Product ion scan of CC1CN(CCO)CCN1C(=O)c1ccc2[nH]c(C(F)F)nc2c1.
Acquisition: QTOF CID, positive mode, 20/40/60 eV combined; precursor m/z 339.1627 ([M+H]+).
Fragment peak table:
{[339.163, 29%] (C16H21F2N4O2+) | [195.038, 100%] (C9H5F2N2O+) | [175.031, 7%] (C9H4FN2O+) | [167.042, 24%] (C8H5F2N2+) | [145.134, 15%] (C7H17N2O+) | [117.045, 10%] (C7H5N2+)}
CCS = 186.9
